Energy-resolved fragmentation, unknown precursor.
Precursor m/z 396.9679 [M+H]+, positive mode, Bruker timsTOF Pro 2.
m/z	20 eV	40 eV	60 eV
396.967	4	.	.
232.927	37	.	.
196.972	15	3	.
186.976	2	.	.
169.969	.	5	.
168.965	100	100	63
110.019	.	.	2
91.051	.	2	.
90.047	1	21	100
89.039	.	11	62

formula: C12H11BrF2N2O4S
smiles: c1(C)ccc(Br)cc1S(=O)(=O)Nc1c(OC(F)F)noc1C
